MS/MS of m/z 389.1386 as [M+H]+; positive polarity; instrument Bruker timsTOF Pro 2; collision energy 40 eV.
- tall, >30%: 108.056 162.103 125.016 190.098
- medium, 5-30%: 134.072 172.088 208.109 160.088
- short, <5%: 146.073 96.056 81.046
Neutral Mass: 388.1302
Precursor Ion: C19H22ClN4O3+
Formula: C19H21ClN4O3
Rdbe: 11
Smiles: O=C(O)CN(Cc1ccc(Cl)cc1)C(=O)C1CCN(c2cnccn2)CC1
